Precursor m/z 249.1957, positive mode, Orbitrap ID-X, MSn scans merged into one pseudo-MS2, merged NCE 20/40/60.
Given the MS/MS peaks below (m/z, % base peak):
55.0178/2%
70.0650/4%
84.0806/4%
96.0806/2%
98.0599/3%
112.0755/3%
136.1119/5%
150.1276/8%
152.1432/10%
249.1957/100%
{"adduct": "[M+H]+", "formula": "C15H24N2O", "groups": "lactam; tertiary amine; piperidine", "smiles": "O=C1CCCC2C3CCCN4CCCC(CN12)C34"}
